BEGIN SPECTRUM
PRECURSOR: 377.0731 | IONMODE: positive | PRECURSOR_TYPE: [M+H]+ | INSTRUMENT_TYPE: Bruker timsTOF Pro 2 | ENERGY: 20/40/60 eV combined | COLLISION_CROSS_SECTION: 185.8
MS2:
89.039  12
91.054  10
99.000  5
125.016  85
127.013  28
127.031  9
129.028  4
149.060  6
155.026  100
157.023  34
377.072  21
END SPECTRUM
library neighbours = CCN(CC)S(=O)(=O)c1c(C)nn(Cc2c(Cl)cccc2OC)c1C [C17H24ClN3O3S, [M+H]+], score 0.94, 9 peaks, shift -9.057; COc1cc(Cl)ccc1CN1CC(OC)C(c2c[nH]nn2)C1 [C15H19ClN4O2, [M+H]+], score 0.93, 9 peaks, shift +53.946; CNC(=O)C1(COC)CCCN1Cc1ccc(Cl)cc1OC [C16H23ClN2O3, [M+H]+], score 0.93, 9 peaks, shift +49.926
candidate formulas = C11H17FO13 (+1.3 ppm), C18H17ClN2O3S (+2.6 ppm), C9H22ClN6O2PS2 (-3.6 ppm), C16H14ClFN6S (-4.0 ppm), C10H22Cl2N6OS2 (-4.1 ppm); 176 CHNOPSFCl formulas within 10 ppm
formula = C18H17ClN2O3S
groups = methoxy, thioether, benzene ring, aryl chloride
name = 2-{[(2-chloro-6-methoxyphenyl)methyl]sulfanyl}-5-(2-ethoxyphenyl)-1,3,4-oxadiazole
smiles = CCOc1ccccc1-c1nnc(SCc2c(Cl)cccc2OC)o1
